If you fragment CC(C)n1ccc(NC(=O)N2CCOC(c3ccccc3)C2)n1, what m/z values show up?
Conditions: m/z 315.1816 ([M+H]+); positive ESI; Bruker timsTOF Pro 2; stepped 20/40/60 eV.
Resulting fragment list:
{"ions": [[91.055, 11], [103.055, 10], [105.071, 9], [110.036, 53], [117.064, 9], [118.066, 10], [119.075, 15], [120.082, 15], [128.061, 7], [129.071, 8], [130.067, 6], [146.098, 10], [152.083, 43], [164.108, 100], [190.087, 7], [315.182, 87]]}
